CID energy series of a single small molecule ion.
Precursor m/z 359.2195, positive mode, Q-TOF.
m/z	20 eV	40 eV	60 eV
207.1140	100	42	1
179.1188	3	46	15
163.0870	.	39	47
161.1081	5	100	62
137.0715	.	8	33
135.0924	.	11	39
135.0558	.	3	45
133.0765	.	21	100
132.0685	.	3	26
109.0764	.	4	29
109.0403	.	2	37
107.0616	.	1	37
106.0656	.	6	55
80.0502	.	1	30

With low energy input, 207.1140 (C11H15N2O2+) is the prominent product ion; with high energy input, 133.0765 (C8H9N2+) is.
ADDUCT: [M+H]+
FRAGMENTS: 207.1140 C11H15N2O2+, 179.1188 C10H15N2O+, 163.0870 C9H11N2O+, 161.1081 C10H13N2+, 137.0715 C7H9N2O+, 135.0924 C8H11N2+, 135.0558 C7H7N2O+, 133.0765 C8H9N2+
FORMULA: C18H26N6O2
SMILES: C1CCN(C(=O)c2cn(CC)nc2C2CCOCC2)CC1n1cncn1
